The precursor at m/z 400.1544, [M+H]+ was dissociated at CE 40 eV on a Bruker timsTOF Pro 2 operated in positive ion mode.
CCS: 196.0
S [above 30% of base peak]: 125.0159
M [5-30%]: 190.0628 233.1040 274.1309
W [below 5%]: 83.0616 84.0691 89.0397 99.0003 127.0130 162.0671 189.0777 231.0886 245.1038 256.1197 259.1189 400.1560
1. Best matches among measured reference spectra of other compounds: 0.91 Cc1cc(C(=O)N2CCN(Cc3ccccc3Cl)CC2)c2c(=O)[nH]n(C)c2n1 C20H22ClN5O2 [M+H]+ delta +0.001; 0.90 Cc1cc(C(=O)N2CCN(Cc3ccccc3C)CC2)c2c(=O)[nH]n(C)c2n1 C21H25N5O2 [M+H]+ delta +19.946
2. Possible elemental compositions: C20H22ClN5O2 (+2.3 ppm), C20H30ClNOS2 (+3.5 ppm), C12H25F4N3O5S (+5.1 ppm), C19H23F2NO6 (-5.6 ppm), C14H26ClF4NO5 (+8.9 ppm); 116 CHNOPSFCl formulas within 10 ppm
3. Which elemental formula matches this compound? C20H22ClN5O2
4. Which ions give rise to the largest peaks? 233.1040 C11H13N4O2+; 125.0159 C7H6Cl+; 84.0691 C4H8N2+
5. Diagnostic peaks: 125.0159 = chlorobenzyl
6. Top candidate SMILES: Cc1cc(C(=O)N2CCN(Cc3ccc(Cl)cc3)CC2)c2c(=O)[nH]n(C)c2n1
